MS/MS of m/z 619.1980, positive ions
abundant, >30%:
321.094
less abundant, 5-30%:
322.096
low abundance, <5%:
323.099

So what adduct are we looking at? [2M+Na]+. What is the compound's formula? C13H13F3N4O. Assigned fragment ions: 321.094 C13H13F3N4NaO+. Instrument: Bruker timsTOF Pro 2. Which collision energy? stepped 20/40/60 eV. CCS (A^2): 251.6.
